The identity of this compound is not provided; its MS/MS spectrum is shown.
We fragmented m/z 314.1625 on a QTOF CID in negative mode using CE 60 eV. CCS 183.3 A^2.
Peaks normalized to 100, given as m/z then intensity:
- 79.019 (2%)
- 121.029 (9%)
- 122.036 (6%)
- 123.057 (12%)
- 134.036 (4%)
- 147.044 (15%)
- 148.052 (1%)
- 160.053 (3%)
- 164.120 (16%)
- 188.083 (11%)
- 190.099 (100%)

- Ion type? [M-H]-
- Monoisotopic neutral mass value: 315.1695
- State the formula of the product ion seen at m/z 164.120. C9H14N3-
- To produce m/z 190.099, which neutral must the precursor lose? C6H8N2O
- Formula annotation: C16H21N5O2
- Index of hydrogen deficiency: 9
- Structure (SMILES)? [nH]1nc(C)c(C)c(C(=O)Nc2cc(C3CCCCC3)[nH]n2)c1=O
